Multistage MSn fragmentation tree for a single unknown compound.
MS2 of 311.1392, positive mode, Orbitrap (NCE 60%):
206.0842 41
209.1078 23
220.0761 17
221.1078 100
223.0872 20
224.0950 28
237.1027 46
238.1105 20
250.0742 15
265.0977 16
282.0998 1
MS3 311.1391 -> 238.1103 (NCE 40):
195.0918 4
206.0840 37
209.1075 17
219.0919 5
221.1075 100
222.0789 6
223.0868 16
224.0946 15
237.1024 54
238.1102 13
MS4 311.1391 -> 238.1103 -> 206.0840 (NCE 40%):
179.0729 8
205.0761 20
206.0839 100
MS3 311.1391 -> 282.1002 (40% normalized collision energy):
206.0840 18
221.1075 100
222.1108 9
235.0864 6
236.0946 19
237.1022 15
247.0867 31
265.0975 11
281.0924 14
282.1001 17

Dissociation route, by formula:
C18H19N2O3+ -(C3H5O2)-> C15H14N2O+ -(CH4O)-> C14H10N2+
C18H19N2O3+ -(C2H5)-> C16H14N2O3+
- How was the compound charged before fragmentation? [M+H]+
- Which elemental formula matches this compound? C18H18N2O3
- Structure, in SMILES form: CCOC(=O)c1c(C)[nH]c(C=C2C(=O)Nc3ccccc32)c1C
- Common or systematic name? VEGF Receptor 2 Kinase Inhibitor I
